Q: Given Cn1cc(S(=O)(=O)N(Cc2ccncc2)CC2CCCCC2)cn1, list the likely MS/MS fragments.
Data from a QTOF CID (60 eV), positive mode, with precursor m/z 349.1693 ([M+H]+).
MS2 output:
79.0423:29[C5H5N+] 80.0503:327[C5H6N+] 92.0506:93[C6H6N+] 93.0582:999[C6H7N+] 95.0864:41[C7H11+] 104.0503:55[C7H6N+] 107.0612:349[C6H7N2+] 119.0612:644[C7H7N2+] 120.0693:552[C7H8N2+] 121.0767:465[C7H9N2+] 124.1130:43[C8H14N+] 132.0819:32[C9H10N+] 203.1549:47[C13H19N2+]
